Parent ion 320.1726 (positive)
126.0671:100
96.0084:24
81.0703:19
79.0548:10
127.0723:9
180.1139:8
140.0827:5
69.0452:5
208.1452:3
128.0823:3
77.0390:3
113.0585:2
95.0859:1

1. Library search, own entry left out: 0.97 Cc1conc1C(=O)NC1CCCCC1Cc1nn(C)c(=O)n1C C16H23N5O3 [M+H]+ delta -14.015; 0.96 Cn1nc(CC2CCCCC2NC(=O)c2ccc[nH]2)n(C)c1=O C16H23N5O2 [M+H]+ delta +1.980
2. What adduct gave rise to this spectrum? [M+H]+
3. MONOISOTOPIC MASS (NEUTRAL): 319.1644
4. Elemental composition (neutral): C15H21N5O3
5. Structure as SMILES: Cn1nc(CC2CCCCC2NC(=O)c2cocn2)n(C)c1=O
6. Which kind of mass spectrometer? Bruker timsTOF Pro 2
7. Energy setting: 60 eV
8. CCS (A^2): 174.9
